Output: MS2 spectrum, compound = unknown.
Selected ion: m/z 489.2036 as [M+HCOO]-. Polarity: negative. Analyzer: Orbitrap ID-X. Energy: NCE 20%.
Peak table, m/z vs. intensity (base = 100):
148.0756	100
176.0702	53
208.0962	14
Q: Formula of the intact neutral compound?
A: C27H28N2O4
Q: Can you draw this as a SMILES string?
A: CCN(C(=O)COc1ccccc1OC)C(c1ccc(OC)cc1)c1c[nH]c2ccccc12
